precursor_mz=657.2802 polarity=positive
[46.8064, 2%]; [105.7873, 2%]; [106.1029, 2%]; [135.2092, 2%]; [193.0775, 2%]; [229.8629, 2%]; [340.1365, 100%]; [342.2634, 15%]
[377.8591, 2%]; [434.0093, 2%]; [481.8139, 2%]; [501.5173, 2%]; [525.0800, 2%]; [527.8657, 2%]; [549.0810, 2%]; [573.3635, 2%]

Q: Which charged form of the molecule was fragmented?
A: [2M+Na]+
Q: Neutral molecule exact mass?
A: 317.1463
Q: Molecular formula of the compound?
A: C13H18F3N5O
Q: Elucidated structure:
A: Cc1nnccc1NC(=O)N1CCN(CC(F)(F)F)C(C)C1
Q: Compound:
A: 3-methyl-N-(3-methylpyridazin-4-yl)-4-(2,2,2-trifluoroethyl)piperazine-1-carboxamide
Q: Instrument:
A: Bruker timsTOF Pro 2
Q: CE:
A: 20 eV
Q: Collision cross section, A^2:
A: 281.8
